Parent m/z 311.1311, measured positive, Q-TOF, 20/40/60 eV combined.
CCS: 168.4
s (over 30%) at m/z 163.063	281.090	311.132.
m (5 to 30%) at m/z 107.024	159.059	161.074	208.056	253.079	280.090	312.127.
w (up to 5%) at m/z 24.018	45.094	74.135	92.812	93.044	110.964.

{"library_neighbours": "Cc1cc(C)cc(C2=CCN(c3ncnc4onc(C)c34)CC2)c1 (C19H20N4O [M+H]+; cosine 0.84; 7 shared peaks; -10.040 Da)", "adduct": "[M+H]+", "candidate_formulas": "C14H24F2OS2 (+0.5 ppm), C9H22N6O2S2 (-2.4 ppm), C17H15FN4O (+2.7 ppm), C14H25ClFO2P (-8.5 ppm); 39 CHNOPSFCl formulas within 10 ppm", "formula": "C17H15FN4O", "fragments": "280.090 C16H11FN3O+; 163.063 C7H7N4O+", "smiles": "Cc1noc2ncnc(N3CC=C(c4ccc(F)cc4)CC3)c12"}
